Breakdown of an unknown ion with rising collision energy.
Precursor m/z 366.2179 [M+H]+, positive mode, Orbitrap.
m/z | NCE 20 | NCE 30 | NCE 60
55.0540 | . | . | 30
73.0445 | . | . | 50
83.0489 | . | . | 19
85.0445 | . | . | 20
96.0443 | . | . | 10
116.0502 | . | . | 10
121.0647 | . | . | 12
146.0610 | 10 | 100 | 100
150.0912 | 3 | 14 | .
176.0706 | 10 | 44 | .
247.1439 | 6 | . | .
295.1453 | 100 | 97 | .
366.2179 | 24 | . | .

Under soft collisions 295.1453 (C15H20FN2O3+) leads; under hard collisions 146.0610 (C6H9FNO2+) leads.
FRAGMENTS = 295.1453 C15H20FN2O3+; 176.0706 C10H10NO2+; 150.0912 C9H12NO+; 146.0610 C6H9FNO2+; 121.0647 C8H9O+; 116.0502 C5H7FNO+; 85.0445 C5H6F+; 83.0489 C5H7O+
FORMULA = C19H28FN3O3
SMILES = COc1ccccc1C(CNC(=O)N1CCC(F)(CO)C1)N1CCCC1
